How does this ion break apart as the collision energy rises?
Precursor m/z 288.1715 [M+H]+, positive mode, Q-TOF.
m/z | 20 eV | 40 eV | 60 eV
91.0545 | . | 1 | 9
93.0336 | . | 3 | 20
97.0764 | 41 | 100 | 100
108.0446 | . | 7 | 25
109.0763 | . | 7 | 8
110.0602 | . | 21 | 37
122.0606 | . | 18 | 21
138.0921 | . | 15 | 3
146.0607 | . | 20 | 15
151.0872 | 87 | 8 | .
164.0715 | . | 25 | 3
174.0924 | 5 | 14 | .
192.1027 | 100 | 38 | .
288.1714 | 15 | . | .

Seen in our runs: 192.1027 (C11H14NO2+) tops the low-energy scan, 97.0764 (C5H9N2+) tops the high-energy scan.
Fragments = 192.1027 C11H14NO2+; 174.0924 C11H12NO+; 164.0715 C9H10NO2+; 151.0872 C8H11N2O+; 146.0607 C9H8NO+; 138.0921 C8H12NO+; 122.0606 C7H8NO+; 110.0602 C6H8NO+
Formula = C16H21N3O2
Smiles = CCOc1ccc(NC(=O)CCn2nc(C)cc2C)cc1
